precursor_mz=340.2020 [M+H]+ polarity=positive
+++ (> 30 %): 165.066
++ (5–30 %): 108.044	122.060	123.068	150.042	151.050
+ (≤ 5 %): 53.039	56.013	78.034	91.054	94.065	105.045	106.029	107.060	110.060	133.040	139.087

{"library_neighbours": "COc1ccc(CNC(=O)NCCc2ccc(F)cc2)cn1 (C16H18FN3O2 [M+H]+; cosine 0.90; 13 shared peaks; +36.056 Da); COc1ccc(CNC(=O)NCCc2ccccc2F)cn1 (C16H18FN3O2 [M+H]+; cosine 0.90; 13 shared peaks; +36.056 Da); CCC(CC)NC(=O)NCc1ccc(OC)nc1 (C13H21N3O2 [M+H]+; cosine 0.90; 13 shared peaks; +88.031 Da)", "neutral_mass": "339.1947", "formula": "C20H25N3O2", "smiles": "COc1ccc(CNC(=O)NC2CCC(c3ccccc3)CC2)cn1", "instrument": "Orbitrap ID-X", "collision_energy": "60% (normalized)"}
